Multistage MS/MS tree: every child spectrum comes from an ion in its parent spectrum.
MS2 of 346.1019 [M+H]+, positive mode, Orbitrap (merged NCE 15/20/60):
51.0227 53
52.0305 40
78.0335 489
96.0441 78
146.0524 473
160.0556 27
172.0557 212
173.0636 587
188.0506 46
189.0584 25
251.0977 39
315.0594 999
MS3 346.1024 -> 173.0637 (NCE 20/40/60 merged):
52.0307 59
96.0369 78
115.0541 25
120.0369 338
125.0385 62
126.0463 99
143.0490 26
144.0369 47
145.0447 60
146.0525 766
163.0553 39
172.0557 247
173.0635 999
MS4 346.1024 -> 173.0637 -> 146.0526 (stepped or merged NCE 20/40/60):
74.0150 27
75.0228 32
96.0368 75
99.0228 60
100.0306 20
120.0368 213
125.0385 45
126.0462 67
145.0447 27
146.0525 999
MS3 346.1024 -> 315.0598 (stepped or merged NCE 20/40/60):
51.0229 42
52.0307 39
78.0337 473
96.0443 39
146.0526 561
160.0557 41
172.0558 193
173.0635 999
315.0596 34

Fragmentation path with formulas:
C17H17FN3O2S+ -(CH5N)-> C16H12FN2O2S+
- Chemical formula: C17H16FN3O2S
- Ontology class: Pyrroles / Substituted pyrroles
- Assigned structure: O=S(=O)(c1cccnc1)n1cc(CNC)cc1-c1ccccc1F
- What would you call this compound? Vonoprazan
